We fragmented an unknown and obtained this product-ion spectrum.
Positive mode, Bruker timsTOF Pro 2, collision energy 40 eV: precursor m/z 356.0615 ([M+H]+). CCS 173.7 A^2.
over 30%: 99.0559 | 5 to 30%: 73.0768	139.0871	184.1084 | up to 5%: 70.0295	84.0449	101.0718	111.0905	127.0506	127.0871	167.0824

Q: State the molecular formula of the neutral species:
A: C14H18BrN3O3
Q: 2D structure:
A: CC(CNC(=O)N1CCNC(=O)C1)Oc1ccccc1Br
